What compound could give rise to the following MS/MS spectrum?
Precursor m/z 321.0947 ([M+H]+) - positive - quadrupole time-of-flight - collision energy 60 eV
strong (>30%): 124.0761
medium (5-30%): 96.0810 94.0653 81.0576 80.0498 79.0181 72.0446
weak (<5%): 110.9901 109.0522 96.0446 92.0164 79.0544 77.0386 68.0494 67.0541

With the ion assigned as [M+H]+, the free molecule has mass 321.0947 - 1.0073 = 320.0874.
Formula: C12H20N2O4S2, +3.0 ppm, RDBE 4 (one of 80 candidates at 10 ppm).
Product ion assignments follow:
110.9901 C5H3OS+, loss of C7H18N2O3S
81.0576 C5H7N+, loss of C7H14NO4S2
80.0498 C5H6N+, loss of C7H15NO4S2
79.0181 C5H3O+, loss of C7H18N2O3S2
72.0446 C3H6NO+, loss of C9H15NO3S2
68.0494 C4H6N+, loss of C8H15NO4S2
The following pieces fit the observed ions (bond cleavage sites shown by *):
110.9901 *SCc1ccc(*)o1
79.0181 *Cc1ccc(*)o1
The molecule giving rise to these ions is CCCNC(=O)CSCc1ccc(S(=O)(=O)N(C)C)o1 (C12H20N2O4S2).
